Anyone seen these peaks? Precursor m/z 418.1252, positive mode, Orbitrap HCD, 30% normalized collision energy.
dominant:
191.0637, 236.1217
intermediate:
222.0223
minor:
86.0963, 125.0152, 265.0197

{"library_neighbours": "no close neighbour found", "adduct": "[M+H]+", "formula": "C20H23N3O3S2", "fragments": "236.1217 C12H18N3S+; 222.0223 C10H8NO3S+; 191.0637 C10H11N2S+", "groups": "amide; sulfone; tertiary amine; benzene ring; thiazole", "smiles": "CN(C)CCCN(C(=O)CS(=O)(=O)c1ccccc1)c1nc2ccccc2s1"}
